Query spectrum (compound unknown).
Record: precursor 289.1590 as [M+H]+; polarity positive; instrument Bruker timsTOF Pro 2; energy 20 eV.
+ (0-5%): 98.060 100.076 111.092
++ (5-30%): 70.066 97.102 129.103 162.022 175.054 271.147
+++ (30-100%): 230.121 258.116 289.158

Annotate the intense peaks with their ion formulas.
258.116 C12H20NO3S+, 230.121 C11H20NO2S+, 129.103 C6H13N2O+
Formula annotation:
C13H24N2O3S
Molecular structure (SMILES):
CNC(=O)C1CCN(S(=O)(=O)CCC2CCCC2)C1
